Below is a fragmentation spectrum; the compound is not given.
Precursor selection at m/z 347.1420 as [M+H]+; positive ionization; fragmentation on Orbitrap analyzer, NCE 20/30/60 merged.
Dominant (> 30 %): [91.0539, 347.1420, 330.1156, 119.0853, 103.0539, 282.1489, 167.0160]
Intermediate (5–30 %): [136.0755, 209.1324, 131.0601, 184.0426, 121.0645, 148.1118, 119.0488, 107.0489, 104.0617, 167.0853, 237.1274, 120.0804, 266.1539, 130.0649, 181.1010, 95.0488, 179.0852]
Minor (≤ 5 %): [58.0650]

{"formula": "C18H22N2O3S", "smiles": "S(N)(=O)(=O)c1ccc(CCNC(=O)C(CC)c2ccccc2)cc1"}
